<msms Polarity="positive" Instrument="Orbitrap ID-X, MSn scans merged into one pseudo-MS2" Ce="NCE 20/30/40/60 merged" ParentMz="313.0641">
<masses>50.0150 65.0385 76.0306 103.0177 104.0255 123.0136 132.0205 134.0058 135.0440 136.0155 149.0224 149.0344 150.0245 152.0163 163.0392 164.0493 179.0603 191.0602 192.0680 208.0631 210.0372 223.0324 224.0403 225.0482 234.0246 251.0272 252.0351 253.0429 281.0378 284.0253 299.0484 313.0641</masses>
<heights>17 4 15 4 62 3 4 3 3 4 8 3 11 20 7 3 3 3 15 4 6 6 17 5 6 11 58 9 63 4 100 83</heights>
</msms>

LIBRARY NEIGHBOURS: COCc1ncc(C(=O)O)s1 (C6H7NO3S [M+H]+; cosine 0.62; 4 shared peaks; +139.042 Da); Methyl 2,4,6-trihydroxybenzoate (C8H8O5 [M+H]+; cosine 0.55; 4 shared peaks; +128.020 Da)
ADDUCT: [M+H]+
CANDIDATE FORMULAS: C16H12N2O3S (-0.1 ppm), C15H14ClFO4 (+1.1 ppm), C11H12F4N2O2S (+4.0 ppm), C18H13ClO3 (+4.8 ppm); 39 CHNOPSFCl formulas within 5 ppm
FORMULA: C16H12N2O3S
SMILES: COC(=O)c1ccc(C(=O)Nc2ccc3scnc3c2)cc1
